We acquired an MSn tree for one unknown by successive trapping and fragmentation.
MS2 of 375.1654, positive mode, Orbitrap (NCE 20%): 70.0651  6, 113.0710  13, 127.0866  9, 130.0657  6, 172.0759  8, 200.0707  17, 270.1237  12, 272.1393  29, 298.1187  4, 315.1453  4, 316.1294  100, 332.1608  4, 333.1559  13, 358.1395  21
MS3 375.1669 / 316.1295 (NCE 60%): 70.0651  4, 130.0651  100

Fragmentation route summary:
C18H23N4O5+, minus C2H5NO gives C16H18N3O4+
{"adduct": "[M+H]+", "formula": "C18H22N4O5", "class": "Amino acids, peptides, and analogues", "smiles": "CC(=O)c1cn(CC(=O)NC(CCCNC(N)=O)C(=O)O)c2ccccc12"}
